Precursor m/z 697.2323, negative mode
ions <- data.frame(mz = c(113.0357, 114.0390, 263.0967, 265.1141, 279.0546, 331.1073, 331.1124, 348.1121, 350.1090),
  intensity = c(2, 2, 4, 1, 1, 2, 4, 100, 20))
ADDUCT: [2M-H]-
FORMULA: C17H20ClN3O3
FRAGMENTS: 348.1121 C17H19ClN3O3-
SMILES: N(C(=O)CN1C(=O)CNC1=O)C1(c2ccc(Cl)cc2)CCCCC1
NAME: N-[1-(4-chlorophenyl)cyclohexyl]-2-(2,5-dioxoimidazolidin-1-yl)acetamide
INSTRUMENT: Bruker timsTOF Pro 2
COLLISION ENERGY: 20/40/60 eV combined
CCS: 244.0
